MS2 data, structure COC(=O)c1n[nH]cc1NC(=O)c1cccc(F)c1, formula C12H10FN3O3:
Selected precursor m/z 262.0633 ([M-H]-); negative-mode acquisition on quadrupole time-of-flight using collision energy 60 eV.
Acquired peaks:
{"peakList": [
  {"mz": 174.0360, "intensity": 29},
  {"mz": 173.0283, "intensity": 8},
  {"mz": 154.0282, "intensity": 4},
  {"mz": 148.0204, "intensity": 56},
  {"mz": 147.0241, "intensity": 4},
  {"mz": 128.0136, "intensity": 67},
  {"mz": 126.0346, "intensity": 3},
  {"mz": 120.0241, "intensity": 75, "ion": "C7H3FN-"},
  {"mz": 119.0302, "intensity": 92},
  {"mz": 110.0260, "intensity": 6},
  {"mz": 108.0205, "intensity": 6, "ion": "C4H2N3O-"},
  {"mz": 100.0186, "intensity": 64, "ion": "C7H2N-"},
  {"mz": 99.0253, "intensity": 100},
  {"mz": 95.0308, "intensity": 84, "ion": "C6H4F-"},
  {"mz": 94.0223, "intensity": 5, "ion": "C6H3F-"},
  {"mz": 89.0141, "intensity": 8},
  {"mz": 79.0071, "intensity": 68},
  {"mz": 75.0240, "intensity": 35, "ion": "C6H3-"},
  {"mz": 68.0159, "intensity": 5}
]}
